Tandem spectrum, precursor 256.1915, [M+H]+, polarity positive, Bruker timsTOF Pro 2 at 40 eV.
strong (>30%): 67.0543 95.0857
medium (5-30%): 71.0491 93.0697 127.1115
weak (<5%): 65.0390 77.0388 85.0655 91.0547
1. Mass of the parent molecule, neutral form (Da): 255.1834
2. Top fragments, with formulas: 127.1115 C8H15O+, 95.0857 C7H11+, 93.0697 C7H9+, 91.0547 C7H7+, 77.0388 C6H5+, 71.0491 C4H7O+, 67.0543 C5H7+
3. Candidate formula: C14H25NO3
4. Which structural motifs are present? amide; methoxy
5. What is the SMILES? COC1(C)CC(NC(=O)CC2CCCO2)C1(C)C
